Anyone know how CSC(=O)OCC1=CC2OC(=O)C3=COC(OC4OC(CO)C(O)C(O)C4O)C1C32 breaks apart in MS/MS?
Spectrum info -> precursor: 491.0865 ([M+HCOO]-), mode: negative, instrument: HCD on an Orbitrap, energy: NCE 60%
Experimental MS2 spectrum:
147.045; 100 C9H7O2- / 44.998; 46 CHO2- / 119.050; 33 C8H7O- / 59.013; 18 C2H3O2- / 67.019; 11 C4H3O- /
46.996; 9 CH3S- / 91.055; 7 C7H7- / 71.013; 5 C3H3O2- / 129.034; 4 C9H5O- / 121.066; 2 C8H9O-
